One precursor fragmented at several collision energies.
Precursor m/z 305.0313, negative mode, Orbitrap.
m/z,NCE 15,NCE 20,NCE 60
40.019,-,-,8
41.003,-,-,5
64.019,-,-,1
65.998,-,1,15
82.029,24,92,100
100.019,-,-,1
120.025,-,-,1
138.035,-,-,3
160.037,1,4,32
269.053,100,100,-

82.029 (C4H4NO-) becomes the base peak at high energy, while 269.053 (C12H8F3N2O2-) holds that role at low energy.
{"adduct": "[M+Cl]-", "formula": "C12H9F3N2O2", "class": "Anilides", "smiles": "Cc1oncc1C(=O)Nc1ccc(C(F)(F)F)cc1", "name": "leflunomide"}
